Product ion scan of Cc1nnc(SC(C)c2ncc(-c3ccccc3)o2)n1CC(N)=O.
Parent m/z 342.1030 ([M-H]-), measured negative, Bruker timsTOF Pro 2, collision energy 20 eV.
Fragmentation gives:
mass;norm. int. (%);Annotation
342.1030;31;C16H16N5O2S-
325.0720;3;
299.0976;14;C15H15N4OS-
227.0839;9;
171.0336;17;C5H7N4OS-
170.0261;34;
127.0211;68;
114.0132;100;C3H4N3S-
CCS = 179.2
